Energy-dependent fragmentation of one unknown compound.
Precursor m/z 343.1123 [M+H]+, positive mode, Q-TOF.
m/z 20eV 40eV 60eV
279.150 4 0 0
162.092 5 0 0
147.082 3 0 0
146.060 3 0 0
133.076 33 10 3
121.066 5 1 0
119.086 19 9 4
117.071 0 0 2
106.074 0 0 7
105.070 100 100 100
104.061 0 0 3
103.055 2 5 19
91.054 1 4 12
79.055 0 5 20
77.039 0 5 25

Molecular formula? C18H18N2O3S
Top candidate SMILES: Cc1cccc(CS(=O)(=O)Cc2nc(-c3cccc(C)c3)no2)c1
Name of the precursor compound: 3-(3-methylphenyl)-5-{[(3-methylphenyl)methanesulfonyl]methyl}-1,2,4-oxadiazole
